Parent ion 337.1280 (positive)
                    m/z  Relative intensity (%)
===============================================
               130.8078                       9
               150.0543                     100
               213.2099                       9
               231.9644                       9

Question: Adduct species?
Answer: [M+Na]+
Question: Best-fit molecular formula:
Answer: C16H18N4O3
Question: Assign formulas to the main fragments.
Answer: 150.0543 C8H8NO2+
Question: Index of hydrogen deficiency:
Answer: 10
Question: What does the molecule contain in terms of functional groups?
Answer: carboxylic acid, amide, benzene ring, piperidine
Question: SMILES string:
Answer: C1CCC(C(=O)O)N(C(=O)Cn2cc(-c3ccccc3)nn2)C1
Question: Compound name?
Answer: 1-[2-(4-phenyl-1H-1,2,3-triazol-1-yl)acetyl]piperidine-2-carboxylic acid
Question: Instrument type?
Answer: Bruker timsTOF Pro 2
Question: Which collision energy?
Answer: 20 eV
Question: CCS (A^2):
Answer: 182.1
